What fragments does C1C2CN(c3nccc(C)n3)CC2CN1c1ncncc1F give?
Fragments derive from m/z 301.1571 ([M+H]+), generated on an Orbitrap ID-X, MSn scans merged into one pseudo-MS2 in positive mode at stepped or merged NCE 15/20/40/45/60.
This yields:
strong (>30%): 136.0867 160.0868 301.1571
medium (5-30%): 44.0494 52.0181 66.0337 68.0493 93.0446 99.0351 122.0711 126.0459 133.0758 174.1026 188.1181
weak (<5%): 67.0540 110.0710 111.0551 140.0617
